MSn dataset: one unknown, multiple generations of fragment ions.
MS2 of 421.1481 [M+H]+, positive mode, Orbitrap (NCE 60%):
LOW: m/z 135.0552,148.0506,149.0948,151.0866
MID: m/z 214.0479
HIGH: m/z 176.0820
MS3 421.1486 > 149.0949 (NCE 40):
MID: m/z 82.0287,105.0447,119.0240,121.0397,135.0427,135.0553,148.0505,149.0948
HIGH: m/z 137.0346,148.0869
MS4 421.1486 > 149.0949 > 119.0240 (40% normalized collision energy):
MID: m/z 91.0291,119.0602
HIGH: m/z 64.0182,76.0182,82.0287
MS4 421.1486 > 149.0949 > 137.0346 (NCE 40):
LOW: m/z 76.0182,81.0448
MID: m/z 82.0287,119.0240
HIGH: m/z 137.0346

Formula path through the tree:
C20H20F3N4O3+ -(C12H9F3NO3)-> C8H11N3+
FORMULA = C20H19F3N4O3
SMILES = COCCN(C)c1ccc(NC(=O)c2nc(-c3ccccc3)oc2C(F)(F)F)cn1
NAME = DGAT1-IN-3
